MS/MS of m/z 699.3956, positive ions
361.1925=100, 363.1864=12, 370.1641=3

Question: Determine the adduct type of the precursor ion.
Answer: [2M+Na]+
Question: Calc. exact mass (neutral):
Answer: 338.2028
Question: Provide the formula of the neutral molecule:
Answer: C18H30N2O2S
Question: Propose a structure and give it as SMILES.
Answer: CSC1CCC(N(C)C(=O)C2CCCCN2C(=O)C2CC2C)C1
Question: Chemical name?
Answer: N-methyl-1-(2-methylcyclopropanecarbonyl)-N-[3-(methylsulfanyl)cyclopentyl]piperidine-2-carboxamide
Question: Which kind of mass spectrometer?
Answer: Bruker timsTOF Pro 2
Question: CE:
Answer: 20/40/60 eV combined
Question: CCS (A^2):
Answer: 266.4
